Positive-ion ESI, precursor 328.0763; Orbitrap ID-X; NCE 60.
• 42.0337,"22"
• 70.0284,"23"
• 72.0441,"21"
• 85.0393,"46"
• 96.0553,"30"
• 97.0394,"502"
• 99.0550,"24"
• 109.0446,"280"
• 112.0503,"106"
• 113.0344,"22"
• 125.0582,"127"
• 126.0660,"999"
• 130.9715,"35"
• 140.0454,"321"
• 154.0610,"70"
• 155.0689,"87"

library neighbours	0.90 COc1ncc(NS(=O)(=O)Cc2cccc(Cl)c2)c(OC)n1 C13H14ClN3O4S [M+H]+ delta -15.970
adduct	[M+H]+
neutral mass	327.0689
formula	C13H14FN3O4S
fragments	140.0454 C5H6N3O2+, 126.0660 C5H8N3O+, 125.0582 C5H7N3O+, 109.0446 C7H6F+, 97.0394 C4H5N2O+
diagnostic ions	109.0446 = fluorobenzyl
rdbe	8
smiles	O=S(=O)(Cc1ccccc1F)Nc1cnc(OC)nc1OC
